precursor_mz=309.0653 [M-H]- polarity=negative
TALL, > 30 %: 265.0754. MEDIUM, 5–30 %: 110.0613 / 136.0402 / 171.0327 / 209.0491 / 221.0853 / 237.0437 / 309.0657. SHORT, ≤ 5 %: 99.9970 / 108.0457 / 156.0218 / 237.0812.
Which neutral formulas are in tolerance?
C14H21Cl2FS (+0.2 ppm), C14H15ClN2O4 (+1.7 ppm), C11H16ClFN2O5 (-1.9 ppm), C8H16F2O10 (+4.6 ppm), C9H13ClF2N6O2 (-9.9 ppm); 66 CHNOPSFCl formulas within 10 ppm
Which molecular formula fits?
C14H15ClN2O4
Canonical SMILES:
CCn1cc(Cl)cc1C(=O)NCc1cc(C(=O)O)c(C)o1
MS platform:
Bruker timsTOF Pro 2
Energy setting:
20 eV
CCS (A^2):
185.4
